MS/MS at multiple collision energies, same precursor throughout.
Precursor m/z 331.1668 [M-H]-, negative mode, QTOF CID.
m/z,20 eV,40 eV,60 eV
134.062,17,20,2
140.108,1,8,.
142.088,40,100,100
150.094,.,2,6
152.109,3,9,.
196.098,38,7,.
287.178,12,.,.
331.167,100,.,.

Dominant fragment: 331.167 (C18H23N2O4-) at low energy, 142.088 (C7H12NO2-) at high energy.
Q: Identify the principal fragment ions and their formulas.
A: 287.178 C17H23N2O2-, 196.098 C10H14NO3-, 142.088 C7H12NO2-, 134.062 C8H8NO-
Q: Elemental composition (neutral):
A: C18H24N2O4
Q: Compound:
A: 1-{3-[(2-methylphenyl)formamido]propanamido}cyclohexane-1-carboxylic acid
Q: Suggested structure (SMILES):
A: Cc1ccccc1C(=O)NCCC(=O)NC1(C(=O)O)CCCCC1
